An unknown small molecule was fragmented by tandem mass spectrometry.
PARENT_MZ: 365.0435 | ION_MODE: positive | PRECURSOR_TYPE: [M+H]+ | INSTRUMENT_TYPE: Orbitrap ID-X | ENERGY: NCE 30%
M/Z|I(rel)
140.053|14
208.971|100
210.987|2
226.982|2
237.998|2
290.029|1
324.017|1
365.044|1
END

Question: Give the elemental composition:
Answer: C15H17BrN4S
Question: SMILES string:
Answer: Cc1nc(C)c(CCNCc2cn3ccc(Br)cc3n2)s1
